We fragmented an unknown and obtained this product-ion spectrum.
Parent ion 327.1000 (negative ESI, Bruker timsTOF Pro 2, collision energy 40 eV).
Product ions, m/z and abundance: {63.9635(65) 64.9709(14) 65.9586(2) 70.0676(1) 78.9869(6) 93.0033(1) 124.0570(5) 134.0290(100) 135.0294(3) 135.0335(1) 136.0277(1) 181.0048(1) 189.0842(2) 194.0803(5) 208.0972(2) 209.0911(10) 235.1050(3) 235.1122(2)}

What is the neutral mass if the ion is [M-H]-? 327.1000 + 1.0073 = 328.1073 Da.
How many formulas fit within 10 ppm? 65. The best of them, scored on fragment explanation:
C12H19F3N2O3S +1.3 ppm, 99%
C10H16N8O3S +2.0 ppm, 99%
C14H20N2O5S -6.1 ppm, 99%
The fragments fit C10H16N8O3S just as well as C12H19F3N2O3S, but the true formula is C12H19F3N2O3S (+1.3 ppm, RDBE 3).
Working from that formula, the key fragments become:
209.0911 C8H12F3N2O-, loss of C4H6O2S
194.0803 C8H11F3NO-, loss of C4H7NO2S
134.0290 C4H8NO2S-, loss of C8H10F3NO
124.0570 C7H7FN-, loss of C5H11F2NO3S
78.9869 CH3O2S-, loss of C11H15F3N2O
64.9709 HO2S-, loss of C12H17F3N2O
63.9635 O2S-, loss of C12H18F3N2O
Fragment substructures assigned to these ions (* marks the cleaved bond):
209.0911 *N(*)C(=O)NC1CCCC(C(F)(F)F)C1
194.0803 *C(=O)NC1CCCC(C(F)(F)F)C1
134.0290 *N1CCS(=O)(=O)CC1
Our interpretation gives 1,1-dioxo-N-[3-(trifluoromethyl)cyclohexyl]-1lambda6-thiomorpholine-4-carboxamide (C12H19F3N2O3S): O=C(NC1CCCC(C(F)(F)F)C1)N1CCS(=O)(=O)CC1
